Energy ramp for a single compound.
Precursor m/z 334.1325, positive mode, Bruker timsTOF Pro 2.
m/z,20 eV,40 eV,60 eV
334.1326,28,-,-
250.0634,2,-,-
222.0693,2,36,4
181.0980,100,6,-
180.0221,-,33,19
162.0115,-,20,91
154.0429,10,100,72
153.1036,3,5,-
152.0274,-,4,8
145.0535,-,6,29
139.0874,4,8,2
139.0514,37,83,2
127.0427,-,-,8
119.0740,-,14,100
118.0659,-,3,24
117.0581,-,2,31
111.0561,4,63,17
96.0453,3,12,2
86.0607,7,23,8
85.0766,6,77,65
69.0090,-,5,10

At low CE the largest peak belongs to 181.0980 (C9H13N2O2+); by high CE, 119.0740 (C8H9N+) is largest.
Precursor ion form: [M+H]+. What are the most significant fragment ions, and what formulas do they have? 222.0693 C12H13ClNO+; 181.0980 C9H13N2O2+; 180.0221 C9H7ClNO+; 162.0115 C9H5ClN+; 154.0429 C8H9ClN+; 119.0740 C8H9N+; 118.0659 C8H8N+; 117.0581 C8H7N+. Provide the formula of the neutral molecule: C17H20ClN3O2. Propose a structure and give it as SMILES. CCCc1noc(CCCC(=O)N2CCc3ccc(Cl)cc32)n1.
